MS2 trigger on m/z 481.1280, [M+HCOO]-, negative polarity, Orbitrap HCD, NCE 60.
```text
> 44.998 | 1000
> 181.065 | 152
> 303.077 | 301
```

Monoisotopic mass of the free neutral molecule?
436.1289
What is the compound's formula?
C22H25ClO7
Elemental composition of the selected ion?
C23H26ClO9-
Classification:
Diphenylmethanes
List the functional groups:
alcohol; benzene ring; aryl chloride
Can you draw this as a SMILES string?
CCOc1ccc(Cc2cc(C34OCC(CO)(O3)C(O)C(O)C4O)ccc2Cl)cc1
Assigned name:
Ertugliflozin
